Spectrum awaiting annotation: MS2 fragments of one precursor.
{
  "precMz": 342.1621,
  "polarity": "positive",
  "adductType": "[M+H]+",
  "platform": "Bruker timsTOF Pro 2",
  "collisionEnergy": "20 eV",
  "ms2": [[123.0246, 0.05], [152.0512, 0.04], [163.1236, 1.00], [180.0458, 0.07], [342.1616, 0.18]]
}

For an [M+H]+ ion, the uncharged species has mass 342.1621 - 1.0073 = 341.1548 Da.
Taking C19H20FN3O2 from the 45 candidates at 10 ppm (+2.5 ppm error, RDBE 11).
Identify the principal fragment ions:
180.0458 C9H7FNO2+, loss of C10H14N2
152.0512 C8H7FNO+, loss of C11H14N2O
123.0246 C7H4FO+, loss of C12H17N3O
Annotation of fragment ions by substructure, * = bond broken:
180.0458 *C(=O)CNC(=O)c1ccc(F)cc1
152.0512 *CNC(=O)c1ccc(F)cc1
123.0246 *C(=O)c1ccc(F)cc1
It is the C19H20FN3O2 compound drawn as O=C(CNC(=O)c1ccc(F)cc1)N1CCCN(C)c2ccccc21.
